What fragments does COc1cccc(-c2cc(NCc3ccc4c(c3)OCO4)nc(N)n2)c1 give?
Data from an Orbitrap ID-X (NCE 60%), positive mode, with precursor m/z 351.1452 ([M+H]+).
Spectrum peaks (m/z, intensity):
135.0439[100] (C8H7O2+);79.0540[5] (C6H7+);77.0384[3] (C6H5+);95.0490[3] (C6H7O+);105.0333[2] (C7H5O+)
